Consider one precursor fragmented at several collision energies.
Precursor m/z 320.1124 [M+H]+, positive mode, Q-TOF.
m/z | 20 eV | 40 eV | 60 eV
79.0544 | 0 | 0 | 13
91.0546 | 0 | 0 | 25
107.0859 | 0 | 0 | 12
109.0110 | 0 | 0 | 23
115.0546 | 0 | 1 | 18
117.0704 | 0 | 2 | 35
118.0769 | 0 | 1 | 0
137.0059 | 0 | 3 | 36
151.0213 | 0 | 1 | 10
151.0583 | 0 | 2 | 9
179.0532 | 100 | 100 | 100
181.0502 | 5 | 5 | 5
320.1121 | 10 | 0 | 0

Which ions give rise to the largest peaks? 151.0213 C8H7OS+, 137.0059 C7H5OS+, 109.0110 C6H5S+, 91.0546 C7H7+, 79.0544 C6H7+. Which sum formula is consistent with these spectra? C17H18FNO2S. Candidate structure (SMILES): COc1cccc(F)c1NC(=O)c1cc2c(s1)CCC(C)C2. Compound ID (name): N-(2-fluoro-6-methoxyphenyl)-5-methyl-4,5,6,7-tetrahydro-1-benzothiophene-2-carboxamide.
